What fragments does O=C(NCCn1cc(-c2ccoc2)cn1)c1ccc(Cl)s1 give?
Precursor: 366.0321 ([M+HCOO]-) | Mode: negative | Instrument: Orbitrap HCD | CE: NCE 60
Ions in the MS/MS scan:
strong (>30%): 80.9798 [C4HS-] 116.9564 133.0400
medium (5-30%): 44.9976 61.9877
weak (<5%): 41.9980 [CNO-]
